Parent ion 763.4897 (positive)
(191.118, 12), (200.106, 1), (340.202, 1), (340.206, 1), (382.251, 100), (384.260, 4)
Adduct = [2M+H]+
Formula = C23H31N3O2
Fragments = 382.251 C23H32N3O2+; 191.118 C11H15N2O+
Groups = amide; alcohol; benzene ring; pyridine; piperidine
Smiles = CCCN(CC)c1ccc(C(=O)N2CCCC(CO)(c3ccccc3)C2)cn1
Name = (1-{6-[ethyl(propyl)amino]pyridine-3-carbonyl}-3-phenylpiperidin-3-yl)methanol
Instrument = Bruker timsTOF Pro 2
Collision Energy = 60 eV
Ccs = 281.9
